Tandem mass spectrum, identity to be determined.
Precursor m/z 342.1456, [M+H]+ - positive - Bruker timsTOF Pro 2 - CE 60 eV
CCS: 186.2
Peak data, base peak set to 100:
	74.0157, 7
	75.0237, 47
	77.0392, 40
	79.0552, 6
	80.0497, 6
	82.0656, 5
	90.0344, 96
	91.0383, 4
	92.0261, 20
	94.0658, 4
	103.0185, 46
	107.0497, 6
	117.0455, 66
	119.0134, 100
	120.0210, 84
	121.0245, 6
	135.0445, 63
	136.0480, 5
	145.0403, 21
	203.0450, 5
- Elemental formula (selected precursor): C18H20N3O4+
- Note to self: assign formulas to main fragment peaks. 135.0445 C8H7O2+, 119.0134 C7H3O2+, 117.0455 C7H5N2+, 90.0344 C6H4N+, 75.0237 C6H3+
- Informative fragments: 77.0392 = phenyl
- From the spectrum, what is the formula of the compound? C18H19N3O4
- Index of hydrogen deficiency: 11
- Annotation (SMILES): CCc1noc(CC)c1Cc1nc(-c2cccc(C(=O)OC)c2)no1
